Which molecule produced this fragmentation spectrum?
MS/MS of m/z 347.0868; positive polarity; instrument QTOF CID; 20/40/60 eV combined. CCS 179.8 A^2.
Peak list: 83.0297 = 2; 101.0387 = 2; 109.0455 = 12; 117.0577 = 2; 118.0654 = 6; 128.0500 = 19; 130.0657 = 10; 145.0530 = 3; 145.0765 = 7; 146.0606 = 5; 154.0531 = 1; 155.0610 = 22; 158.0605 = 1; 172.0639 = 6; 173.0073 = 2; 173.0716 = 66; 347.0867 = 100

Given [M+H]+, one obtains M = 347.0868 - 1.0073 = 346.0795 Da.
112 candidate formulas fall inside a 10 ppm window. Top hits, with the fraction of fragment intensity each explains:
C17H13ClF2N4 -0.5 ppm, 100%
C15H9F3N6O +1.5 ppm, 100%
C12H10F4N6O2 -1.8 ppm, 100%
C17H15FN2O3S +2.3 ppm, 100%
Peak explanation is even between C17H15FN2O3S and C17H13ClF2N4. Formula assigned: C17H15FN2O3S (+2.3 ppm, RDBE 11).
Taking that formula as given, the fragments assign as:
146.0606 C9H8NO+, loss of C8H8FNO2S
145.0765 C9H9N2+, loss of C8H7FO3S
128.0500 C9H6N+, loss of C8H10FNO3S
118.0654 C8H8N+, loss of C9H8FNO3S
109.0455 C7H6F+, loss of C10H10N2O3S; fluorobenzyl
Interpreted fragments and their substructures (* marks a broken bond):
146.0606 *c1cc(=O)[nH]c2ccccc12
109.0455 *c1ccc(F)cc1C
Best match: Cc1cc(F)ccc1S(=O)(=O)NCc1cc(=O)[nH]c2ccccc12 [C17H15FN2O3S]
